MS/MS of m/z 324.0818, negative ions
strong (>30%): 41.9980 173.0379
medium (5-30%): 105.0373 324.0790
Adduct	[M-H]-
Neutral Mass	325.0896
Formula	C14H16FN3O3S
Precursor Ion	C14H15FN3O3S-
Fragments	105.0373 C4H9OS-; 41.9980 CNO-
Diagnostic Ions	41.9980 = cyanate
Rdbe	8
Smiles	CCOCCSc1nnc(CNC(=O)c2ccc(F)cc2)o1
Instrument	Orbitrap ID-X
Collision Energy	15% (normalized)
